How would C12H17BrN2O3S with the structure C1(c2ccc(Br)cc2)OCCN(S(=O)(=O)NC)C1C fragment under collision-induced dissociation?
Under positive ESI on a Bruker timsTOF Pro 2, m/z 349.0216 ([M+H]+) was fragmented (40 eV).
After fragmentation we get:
[104.062(16%)(C8H8+) 115.055(9%)(C9H7+) 116.063(86%)(C9H8+) 131.072(7%) 133.089(17%) 137.038(12%)(C3H9N2O2S+) 144.081(100%)(C10H10N+) 145.089(92%)(C10H11N+) 168.965(40%)(C7H6Br+) 210.999(23%)(C9H10BrN+) 212.006(48%)(C9H11BrN+) 224.008(67%) 226.022(24%)(C10H13BrN+) 256.033(65%)(C11H15BrNO+)]
CCS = 166.9
